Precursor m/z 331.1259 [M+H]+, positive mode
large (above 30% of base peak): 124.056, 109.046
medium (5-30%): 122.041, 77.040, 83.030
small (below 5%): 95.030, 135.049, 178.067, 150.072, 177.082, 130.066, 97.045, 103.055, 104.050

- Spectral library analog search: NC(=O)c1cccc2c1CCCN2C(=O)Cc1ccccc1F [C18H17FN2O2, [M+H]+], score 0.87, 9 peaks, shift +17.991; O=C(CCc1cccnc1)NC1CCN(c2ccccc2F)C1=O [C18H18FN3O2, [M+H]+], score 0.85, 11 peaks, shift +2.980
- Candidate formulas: C20H20ClFO (-0.1 ppm), C12H22Cl2F2N4 (-1.0 ppm), C18H16F2N2O2 (+1.9 ppm), C21H15FN2O (+5.4 ppm), C11H21F3N4S2 (+8.0 ppm); 66 CHNOPSFCl formulas within 10 ppm
- Based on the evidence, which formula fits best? C18H16F2N2O2
- Connectivity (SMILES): N1(c2ccccc2F)CCC(NC(=O)Cc2ccccc2F)C1=O
- Which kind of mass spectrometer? Bruker timsTOF Pro 2
- Collision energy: 60 eV
- CCS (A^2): 174.2
